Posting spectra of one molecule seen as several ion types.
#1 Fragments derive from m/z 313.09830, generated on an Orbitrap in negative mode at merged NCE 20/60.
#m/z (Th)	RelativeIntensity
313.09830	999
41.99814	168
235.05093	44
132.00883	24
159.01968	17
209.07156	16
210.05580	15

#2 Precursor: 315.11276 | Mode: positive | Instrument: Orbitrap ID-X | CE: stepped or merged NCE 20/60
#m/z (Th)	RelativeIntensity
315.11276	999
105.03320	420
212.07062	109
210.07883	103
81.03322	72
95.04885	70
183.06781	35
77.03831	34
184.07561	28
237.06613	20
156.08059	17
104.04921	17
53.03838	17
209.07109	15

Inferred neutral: 314.1056 from 313.09830 as [M-H]-, 314.1055 from 315.11276 as [M+H]+
Formula: C20H14N2O2
Fragments: from the [M-H]- precursor, 235.05093 C14H7N2O2-, 41.99814 CNO-
Smiles: c1(-c2nc3ccc(NC(=O)c4ccccc4)cc3o2)ccccc1
